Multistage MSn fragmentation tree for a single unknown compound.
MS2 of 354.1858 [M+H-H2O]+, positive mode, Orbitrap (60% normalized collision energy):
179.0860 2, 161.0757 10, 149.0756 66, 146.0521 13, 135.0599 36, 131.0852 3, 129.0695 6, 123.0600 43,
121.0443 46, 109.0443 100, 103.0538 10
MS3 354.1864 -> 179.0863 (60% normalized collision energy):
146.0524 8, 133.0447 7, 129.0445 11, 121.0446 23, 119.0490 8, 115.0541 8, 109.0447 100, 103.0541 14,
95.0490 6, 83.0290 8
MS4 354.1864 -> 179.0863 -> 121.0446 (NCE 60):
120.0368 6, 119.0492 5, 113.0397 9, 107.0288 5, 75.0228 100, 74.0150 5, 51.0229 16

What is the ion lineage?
C22H25FNO2+ -(C11H13NO)-> C11H12FO+ -(C3H6O)-> C8H6F+
1. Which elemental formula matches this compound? C22H26FNO3
2. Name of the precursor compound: N-[2-(3,5-dimethylphenyl)-2-hydroxyethyl]-4-(4-fluorophenyl)oxane-4-carboxamide
3. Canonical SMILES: Cc1cc(C)cc(C(O)CNC(=O)C2(c3ccc(F)cc3)CCOCC2)c1
